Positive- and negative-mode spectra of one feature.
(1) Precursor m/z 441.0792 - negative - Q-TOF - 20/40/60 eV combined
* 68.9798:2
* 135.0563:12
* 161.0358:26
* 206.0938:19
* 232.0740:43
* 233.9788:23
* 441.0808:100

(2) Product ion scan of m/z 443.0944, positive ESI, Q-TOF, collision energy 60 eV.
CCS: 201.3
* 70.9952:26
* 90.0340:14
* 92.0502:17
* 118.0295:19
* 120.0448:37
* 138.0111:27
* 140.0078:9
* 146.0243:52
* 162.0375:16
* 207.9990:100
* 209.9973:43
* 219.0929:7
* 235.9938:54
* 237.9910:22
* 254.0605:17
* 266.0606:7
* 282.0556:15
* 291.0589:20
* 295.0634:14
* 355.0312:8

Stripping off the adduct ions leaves 442.0865 from 441.0792 as [M-H]-, 442.0871 from 443.0944 as [M+H]+.
Question: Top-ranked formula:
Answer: C21H19ClN4O3S
Question: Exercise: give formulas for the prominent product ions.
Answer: from the [M-H]- precursor, 233.9788 C11H5ClNOS-, 206.0938 C10H12N3O2-, 161.0358 C8H5N2O2-, 135.0563 C7H7N2O-
Question: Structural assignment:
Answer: c1(CC(=O)Nc2cccc(C(=O)NCCC(N)=O)c2)csc(-c2ccccc2Cl)n1
